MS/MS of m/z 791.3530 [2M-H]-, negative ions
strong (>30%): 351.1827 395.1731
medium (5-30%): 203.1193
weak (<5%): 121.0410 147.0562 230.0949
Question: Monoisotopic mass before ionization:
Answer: 396.1798
Question: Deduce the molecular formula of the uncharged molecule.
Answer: C21H24N4O4
Question: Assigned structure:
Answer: CCc1ccccc1NC(=O)CN1CCN(C(=O)c2ccc(C(=O)O)nc2)CC1
Question: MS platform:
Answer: Bruker timsTOF Pro 2
Question: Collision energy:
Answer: 20/40/60 eV combined
